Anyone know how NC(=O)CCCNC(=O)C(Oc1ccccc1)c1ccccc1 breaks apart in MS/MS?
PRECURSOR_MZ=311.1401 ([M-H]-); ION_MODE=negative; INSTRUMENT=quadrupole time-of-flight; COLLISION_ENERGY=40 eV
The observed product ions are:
92.0510 : 100,
159.0919 : 36,
93.0342 : 18,
77.0387 : 3,
105.0365 : 3,
177.1008 : 2,
132.0828 : 2,
106.0410 : 2,
105.0325 : 2
Collision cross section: 177.0
